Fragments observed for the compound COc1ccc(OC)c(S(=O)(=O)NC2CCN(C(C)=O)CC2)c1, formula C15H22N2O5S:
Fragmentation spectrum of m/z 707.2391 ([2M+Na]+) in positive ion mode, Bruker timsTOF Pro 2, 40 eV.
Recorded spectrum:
[365.114,100]; [164.998,3]; [109.076,22]; [100.075,8]
CCS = 249.5
